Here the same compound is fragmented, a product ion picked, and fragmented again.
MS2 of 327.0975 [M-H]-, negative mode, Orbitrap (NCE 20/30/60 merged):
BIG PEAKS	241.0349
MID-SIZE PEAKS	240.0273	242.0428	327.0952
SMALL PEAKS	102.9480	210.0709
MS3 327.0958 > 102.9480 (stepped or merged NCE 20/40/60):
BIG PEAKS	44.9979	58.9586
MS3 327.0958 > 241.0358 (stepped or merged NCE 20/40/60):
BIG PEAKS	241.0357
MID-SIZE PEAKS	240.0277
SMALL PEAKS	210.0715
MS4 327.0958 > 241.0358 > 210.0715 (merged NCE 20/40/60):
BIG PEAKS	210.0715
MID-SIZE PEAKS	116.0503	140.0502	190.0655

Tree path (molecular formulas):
C18H16FN2OS- -(C4H8NO)-> C14H8FNS-
{"formula": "C18H17FN2OS", "smiles": "CC(=O)NCCSc1c(-c2ccc(F)cc2)[nH]c2ccccc12"}
